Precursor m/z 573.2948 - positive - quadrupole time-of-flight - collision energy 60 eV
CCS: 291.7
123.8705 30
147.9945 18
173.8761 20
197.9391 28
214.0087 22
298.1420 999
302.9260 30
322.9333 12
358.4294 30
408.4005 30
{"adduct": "[2M+Na]+", "formula": "C16H21NO3", "precursor_ion": "C32H42N2NaO6+", "groups": "carboxylic acid; amide; benzene ring; pyrrolidine", "smiles": "CCC1CCN(C(=O)CCc2ccccc2C(=O)O)C1"}
